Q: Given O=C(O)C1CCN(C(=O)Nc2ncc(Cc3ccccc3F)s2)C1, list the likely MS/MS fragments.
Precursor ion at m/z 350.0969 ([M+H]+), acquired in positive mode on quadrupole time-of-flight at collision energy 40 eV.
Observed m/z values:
TALL (30-100%): m/z 235.0342 [C11H8FN2OS+]
MEDIUM (5-30%): m/z 70.0653 [C4H8N+], 98.0603 [C5H8NO+], 109.0449 [C7H6F+], 116.0710 [C5H10NO2+], 142.0499 [C6H8NO3+], 209.0551 [C10H10FN2S+], 237.0317 [C10H9N2O3S+]
SHORT (0-5%): m/z 96.0446 [C5H6NO+], 114.0550 [C5H8NO2+], 124.0397 [C6H6NO2+]
